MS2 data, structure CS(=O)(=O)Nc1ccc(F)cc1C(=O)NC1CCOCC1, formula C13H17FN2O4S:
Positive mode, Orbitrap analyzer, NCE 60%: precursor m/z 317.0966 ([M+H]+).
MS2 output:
55.0541:89 | 57.0696:96 | 61.0104:124 | 67.0540:198 | 70.0648:86 | 85.0645:97 | 100.0755:176 | 109.0321:96 | 122.0399:439 | 123.0478:530 | 124.0556:121 | 137.0269:109 | 138.0350:1000 | 150.0353:141 | 151.0322:101 | 152.0507:244 | 154.0536:80 | 155.0377:971 | 157.0111:141 | 163.0326:154.
